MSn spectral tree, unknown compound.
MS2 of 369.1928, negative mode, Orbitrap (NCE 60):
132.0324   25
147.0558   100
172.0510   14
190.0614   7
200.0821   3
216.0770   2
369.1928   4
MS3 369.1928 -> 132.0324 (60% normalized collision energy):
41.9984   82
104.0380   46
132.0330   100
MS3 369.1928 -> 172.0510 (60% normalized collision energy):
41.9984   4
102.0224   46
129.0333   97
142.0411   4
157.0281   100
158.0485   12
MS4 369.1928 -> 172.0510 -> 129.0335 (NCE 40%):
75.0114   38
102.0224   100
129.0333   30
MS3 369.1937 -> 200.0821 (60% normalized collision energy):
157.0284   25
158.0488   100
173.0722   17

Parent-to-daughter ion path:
C20H25N4O3- -(C13H21N2O2)-> C7H4N2O-
C20H25N4O3- -(C11H19NO2)-> C9H6N3O- -(C2H3O)-> C7H3N3-
C20H25N4O3- -(C9H15NO2)-> C11H10N3O-
Q: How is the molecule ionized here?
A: [M-H]-
Q: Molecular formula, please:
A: C20H26N4O3
Q: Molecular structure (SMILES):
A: Cn1c(=O)[nH]c2ccc(C(=O)NC3CCN(C(=O)C4CCCCC4)C3)cc21
